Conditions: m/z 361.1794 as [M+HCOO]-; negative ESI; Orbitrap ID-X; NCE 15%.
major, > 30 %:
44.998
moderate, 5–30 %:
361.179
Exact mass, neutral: 316.1821
Possible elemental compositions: C16H21FN6 (+0.1 ppm), C8H25FN8O2S (+2.1 ppm), C15H28N2O3S (-2.7 ppm), C13H22F2N6O (-3.5 ppm); 12 CHNOPSFCl formulas within 5 ppm
Elemental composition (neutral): C15H28N2O3S
Structure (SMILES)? CS(=O)(=O)N1CCC(CNC(=O)CCC2CCCC2)CC1
